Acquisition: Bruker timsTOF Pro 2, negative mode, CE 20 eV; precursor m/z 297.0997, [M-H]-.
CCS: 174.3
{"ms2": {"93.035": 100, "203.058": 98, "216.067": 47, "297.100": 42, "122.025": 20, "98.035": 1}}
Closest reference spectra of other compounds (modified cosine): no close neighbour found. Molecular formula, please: C15H14N4O3. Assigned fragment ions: 216.067 C12H10NO3-, 203.058 C9H7N4O2-, 93.035 C6H5O-. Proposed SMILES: O=C(NCc1c[nH]nn1)c1occc1COc1ccccc1. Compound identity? 3-(phenoxymethyl)-N-[(1H-1,2,3-triazol-4-yl)methyl]furan-2-carboxamide.
